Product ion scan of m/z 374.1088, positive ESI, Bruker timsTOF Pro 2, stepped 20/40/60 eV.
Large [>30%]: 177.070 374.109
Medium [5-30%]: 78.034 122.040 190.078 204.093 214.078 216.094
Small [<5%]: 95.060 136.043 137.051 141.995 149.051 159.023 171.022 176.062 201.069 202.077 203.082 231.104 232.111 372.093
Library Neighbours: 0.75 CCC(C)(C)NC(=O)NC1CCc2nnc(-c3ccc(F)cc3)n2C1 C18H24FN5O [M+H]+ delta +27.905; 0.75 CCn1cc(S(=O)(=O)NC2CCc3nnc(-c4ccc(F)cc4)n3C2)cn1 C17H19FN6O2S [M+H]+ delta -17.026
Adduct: [M+H]+
Neutral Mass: 373.1009
Candidate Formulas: C9H18ClF2N9OS (+1.0 ppm), C17H16FN5O2S (+1.7 ppm), C16H21ClFN3O2S (-3.2 ppm), C14H26ClFNO3PS (-7.6 ppm), C12H14F3N9S (-8.0 ppm); 116 CHNOPSFCl formulas within 10 ppm
Formula: C17H16FN5O2S
Fragments: 216.094 C12H11FN3+; 190.078 C10H9FN3+; 78.034 C5H4N+
Smiles: O=S(=O)(NC1CCc2nnc(-c3ccc(F)cc3)n2C1)c1cccnc1
Name: N-[3-(4-fluorophenyl)-5H,6H,7H,8H-[1,2,4]triazolo[4,3-a]pyridin-6-yl]pyridine-3-sulfonamide
